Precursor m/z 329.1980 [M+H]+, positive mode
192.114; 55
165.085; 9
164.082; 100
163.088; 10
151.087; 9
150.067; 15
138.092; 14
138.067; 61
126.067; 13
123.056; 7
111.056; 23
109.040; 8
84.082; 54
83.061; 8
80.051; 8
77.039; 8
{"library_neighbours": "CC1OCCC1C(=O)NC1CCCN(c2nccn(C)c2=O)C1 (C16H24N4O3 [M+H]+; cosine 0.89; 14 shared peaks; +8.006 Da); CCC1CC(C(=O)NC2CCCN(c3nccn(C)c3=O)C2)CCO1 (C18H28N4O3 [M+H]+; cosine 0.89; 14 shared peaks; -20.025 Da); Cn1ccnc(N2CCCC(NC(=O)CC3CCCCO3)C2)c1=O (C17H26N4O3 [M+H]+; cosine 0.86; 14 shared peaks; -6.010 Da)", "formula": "C18H24N4O2", "diagnostic_ions": "84.082 = tetrahydropyridinium (piperidine type)", "groups": "amide, piperidine", "smiles": "Cn1ccnc(N2CCCC(NC(=O)C3CC4C=CC3C4)C2)c1=O", "instrument": "Bruker timsTOF Pro 2", "collision_energy": "60 eV", "ccs": "178.3"}
